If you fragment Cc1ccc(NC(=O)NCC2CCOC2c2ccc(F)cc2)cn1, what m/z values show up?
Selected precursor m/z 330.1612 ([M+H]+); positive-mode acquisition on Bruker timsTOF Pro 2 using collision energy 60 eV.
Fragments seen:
m/e	Intensity
80.050	72
82.065	42
92.050	78
107.061	64
109.077	129
119.024	100
134.047	22
135.056	1000
